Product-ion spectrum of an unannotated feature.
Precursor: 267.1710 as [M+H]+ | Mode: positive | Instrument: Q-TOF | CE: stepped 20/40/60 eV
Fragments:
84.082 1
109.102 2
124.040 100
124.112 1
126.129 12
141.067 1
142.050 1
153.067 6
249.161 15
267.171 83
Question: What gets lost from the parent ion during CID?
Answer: H2O (water) to 249.161
Question: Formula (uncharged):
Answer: C14H22N2O3
Question: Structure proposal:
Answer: CCc1ocnc1C(=O)N1CCC(CO)(CCC)C1
